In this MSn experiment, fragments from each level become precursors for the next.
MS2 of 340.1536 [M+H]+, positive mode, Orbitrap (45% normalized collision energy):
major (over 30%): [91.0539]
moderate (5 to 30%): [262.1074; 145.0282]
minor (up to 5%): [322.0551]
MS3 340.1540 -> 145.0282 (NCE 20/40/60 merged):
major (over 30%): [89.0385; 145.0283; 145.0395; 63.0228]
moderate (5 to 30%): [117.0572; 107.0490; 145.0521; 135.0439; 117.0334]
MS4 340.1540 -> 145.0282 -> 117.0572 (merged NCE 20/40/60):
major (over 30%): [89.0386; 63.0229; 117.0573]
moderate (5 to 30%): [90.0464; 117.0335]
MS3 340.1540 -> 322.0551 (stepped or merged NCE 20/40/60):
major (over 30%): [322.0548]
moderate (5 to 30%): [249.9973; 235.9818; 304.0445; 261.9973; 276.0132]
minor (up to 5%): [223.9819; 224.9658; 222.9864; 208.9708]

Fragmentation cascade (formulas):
C20H22NO4+ -(C11H17NO2)-> C9H5O2+
{"formula": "C20H21NO4", "smiles": "CCOC(=O)COc1cccc2c1CCN(Cc1ccccc1)C2=O"}
